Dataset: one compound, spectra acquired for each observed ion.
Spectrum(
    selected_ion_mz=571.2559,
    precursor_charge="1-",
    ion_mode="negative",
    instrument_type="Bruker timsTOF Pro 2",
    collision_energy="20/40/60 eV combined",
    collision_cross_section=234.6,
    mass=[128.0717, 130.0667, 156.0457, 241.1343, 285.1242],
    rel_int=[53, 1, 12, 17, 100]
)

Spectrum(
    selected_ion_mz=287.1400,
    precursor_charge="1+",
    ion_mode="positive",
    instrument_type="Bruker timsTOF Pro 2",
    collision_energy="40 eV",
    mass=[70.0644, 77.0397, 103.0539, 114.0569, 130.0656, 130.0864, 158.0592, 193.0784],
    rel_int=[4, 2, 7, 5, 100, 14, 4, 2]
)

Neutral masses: 286.1316 from 571.2559 as [2M-H]-; 286.1327 from 287.1400 as [M+H]+.
Q: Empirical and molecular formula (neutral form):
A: C16H18N2O3
Q: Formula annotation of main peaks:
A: from the [M+H]+ precursor, 158.0592 C10H8NO+; 130.0864 C6H12NO2+; 130.0656 C9H8N+; 114.0569 C5H8NO2+; 70.0644 C4H8N+
Q: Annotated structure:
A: O=C(O)CC1CCCN1C(=O)Cc1c[nH]c2ccccc12
